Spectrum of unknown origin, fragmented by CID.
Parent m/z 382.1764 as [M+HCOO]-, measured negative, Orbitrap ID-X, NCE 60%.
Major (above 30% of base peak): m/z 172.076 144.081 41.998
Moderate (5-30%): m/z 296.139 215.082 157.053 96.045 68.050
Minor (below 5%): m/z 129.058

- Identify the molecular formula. C20H23N3O2
- Deduced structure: CN(CCCc1cc(-c2ccccc2)no1)C(=O)C1(C#N)CCCC1
